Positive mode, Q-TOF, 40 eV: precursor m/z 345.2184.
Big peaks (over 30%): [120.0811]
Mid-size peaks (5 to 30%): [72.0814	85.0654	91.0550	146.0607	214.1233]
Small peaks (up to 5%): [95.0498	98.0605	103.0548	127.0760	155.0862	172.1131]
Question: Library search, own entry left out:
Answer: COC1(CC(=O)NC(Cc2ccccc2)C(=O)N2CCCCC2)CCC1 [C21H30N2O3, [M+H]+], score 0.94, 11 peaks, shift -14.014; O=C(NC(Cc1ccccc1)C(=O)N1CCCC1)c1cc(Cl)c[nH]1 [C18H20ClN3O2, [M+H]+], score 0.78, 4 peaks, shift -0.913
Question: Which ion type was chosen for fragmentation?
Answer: [M+H]+
Question: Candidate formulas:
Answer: C19H33ClO3 (-2.0 ppm), C20H28N2O3 (+3.3 ppm), C13H25FN8O2 (+7.8 ppm); 26 CHNOPSFCl formulas within 10 ppm
Question: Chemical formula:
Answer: C20H28N2O3
Question: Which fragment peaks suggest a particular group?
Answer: 120.0811 = phenylalanine immonium, 91.0550 = benzyl/tropylium
Question: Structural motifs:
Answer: amide, methoxy, benzene ring, pyrrolidine
Question: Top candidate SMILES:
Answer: COC1(CC(=O)NC(Cc2ccccc2)C(=O)N2CCCC2)CCC1
